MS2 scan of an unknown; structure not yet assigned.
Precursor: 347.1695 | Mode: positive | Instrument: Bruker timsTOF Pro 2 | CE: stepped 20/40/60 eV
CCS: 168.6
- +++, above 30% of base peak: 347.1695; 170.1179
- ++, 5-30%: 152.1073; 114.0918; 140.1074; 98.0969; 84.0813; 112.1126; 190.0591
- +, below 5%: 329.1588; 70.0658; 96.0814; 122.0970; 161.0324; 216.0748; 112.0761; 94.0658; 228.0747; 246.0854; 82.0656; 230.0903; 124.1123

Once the [M+H]+ adduct is accounted for, M = 347.1695 - 1.0073 = 346.1622 Da.
Taking C15H21F3N4O2 from the 58 candidates at 10 ppm (+1.6 ppm error, RDBE 6).
Interpreting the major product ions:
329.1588 C15H20F3N4O+, loss of water (H2O)
190.0591 C7H7F3N3+, loss of C8H15NO2
170.1179 C9H16NO2+, loss of C6H6F3N3
152.1073 C9H14NO+, loss of C6H8F3N3O
140.1074 C8H14NO+, loss of C7H8F3N3O
114.0918 C6H12NO+, loss of C9H10F3N3O
112.1126 C7H14N+, loss of C8H8F3N3O2
98.0969 C6H12N+, loss of C9H10F3N3O2
84.0813 C5H10N+, loss of C10H12F3N3O2
Match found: C15H21F3N4O2 / Cc1cc(C(F)(F)F)nc(NCC2(CO)COCC3CCCN32)n1
